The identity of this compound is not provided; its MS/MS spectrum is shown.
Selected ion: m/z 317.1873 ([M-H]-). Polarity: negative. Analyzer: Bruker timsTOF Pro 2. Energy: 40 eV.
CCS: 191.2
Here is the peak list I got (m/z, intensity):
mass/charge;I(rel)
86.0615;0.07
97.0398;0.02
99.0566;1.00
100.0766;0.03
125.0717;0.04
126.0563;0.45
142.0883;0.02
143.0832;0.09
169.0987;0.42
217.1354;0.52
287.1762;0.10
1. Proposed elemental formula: C18H26N2O3
2. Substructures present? amide; alcohol; benzene ring
3. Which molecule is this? (2S)-3-hydroxy-2-(2-methylpropanamido)-N-[(1r,3r)-3-(2-methylphenyl)cyclobutyl]propanamide
4. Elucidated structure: Cc1ccccc1C1CC(NC(=O)C(CO)NC(=O)C(C)C)C1
